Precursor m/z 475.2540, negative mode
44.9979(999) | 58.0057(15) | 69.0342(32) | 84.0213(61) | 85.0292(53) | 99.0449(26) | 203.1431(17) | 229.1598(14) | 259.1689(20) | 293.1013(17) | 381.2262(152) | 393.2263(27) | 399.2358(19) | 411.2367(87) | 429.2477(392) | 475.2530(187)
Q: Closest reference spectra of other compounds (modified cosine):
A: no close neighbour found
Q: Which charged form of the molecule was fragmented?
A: [M+HCOO]-
Q: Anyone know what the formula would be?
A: C22H38O8
Q: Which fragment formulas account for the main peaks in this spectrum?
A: 429.2477 C22H37O8-, 411.2367 C22H35O7-, 381.2262 C21H33O6-, 85.0292 C4H5O2-, 84.0213 C4H4O2-, 69.0342 C4H5O-, 44.9979 CHO2-
Q: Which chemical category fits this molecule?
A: Carbohydrates and carbohydrate conjugates
Q: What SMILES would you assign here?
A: COC1OC(OC)C(O)(CCC2(C)C(C)CCC3(C)C2CC(O)C(O)C32CO2)C1O
Q: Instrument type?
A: Orbitrap ID-X
Q: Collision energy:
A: stepped or merged NCE 20/30/60
